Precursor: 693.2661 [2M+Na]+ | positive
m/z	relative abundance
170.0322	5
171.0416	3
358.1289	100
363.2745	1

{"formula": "C18H17N5O2", "fragments": "170.0322 C7H5N3NaO+", "smiles": "N#Cc1ccc(C2CN(Cc3cc(=O)n4nccc4[nH]3)CCO2)cc1", "instrument": "Bruker timsTOF Pro 2", "collision_energy": "60 eV", "ccs": "270.6"}
